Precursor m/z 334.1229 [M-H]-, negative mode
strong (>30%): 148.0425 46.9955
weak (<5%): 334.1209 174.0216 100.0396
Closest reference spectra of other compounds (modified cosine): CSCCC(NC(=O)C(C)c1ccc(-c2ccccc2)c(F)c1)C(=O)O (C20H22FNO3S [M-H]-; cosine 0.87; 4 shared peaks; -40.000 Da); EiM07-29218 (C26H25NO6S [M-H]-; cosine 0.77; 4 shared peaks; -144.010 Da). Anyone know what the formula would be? C16H21N3O3S. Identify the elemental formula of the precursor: C16H20N3O3S-. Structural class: Organic acids and derivatives > Carboxylic acids and derivatives. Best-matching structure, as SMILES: CSCCC(NC(=O)NCCc1c[nH]c2ccccc12)C(=O)O. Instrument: Orbitrap ID-X. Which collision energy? merged NCE 15/20/60.
